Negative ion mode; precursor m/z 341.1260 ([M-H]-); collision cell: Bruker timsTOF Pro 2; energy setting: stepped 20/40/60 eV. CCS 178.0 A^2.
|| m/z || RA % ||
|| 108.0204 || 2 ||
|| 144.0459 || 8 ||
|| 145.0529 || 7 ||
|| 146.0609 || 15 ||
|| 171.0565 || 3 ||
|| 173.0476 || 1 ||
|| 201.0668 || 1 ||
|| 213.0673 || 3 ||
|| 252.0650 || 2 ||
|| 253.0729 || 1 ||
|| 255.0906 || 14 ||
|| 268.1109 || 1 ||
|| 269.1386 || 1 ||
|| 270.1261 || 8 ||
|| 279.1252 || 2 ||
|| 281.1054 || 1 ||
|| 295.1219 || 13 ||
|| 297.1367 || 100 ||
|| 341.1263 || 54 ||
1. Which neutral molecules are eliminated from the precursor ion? CO2 (carbon dioxide) to 297.1367, CH2O2 (formic acid (or H2O + CO)) to 295.1219
2. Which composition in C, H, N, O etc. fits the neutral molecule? C17H18N4O4
3. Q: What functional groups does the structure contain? carboxylic acid, amide, lactam, benzene ring, pyrazole
4. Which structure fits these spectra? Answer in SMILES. CC(C)(C(=O)O)n1cc(NC(=O)c2ccc3c(c2)CCC(=O)N3)cn1
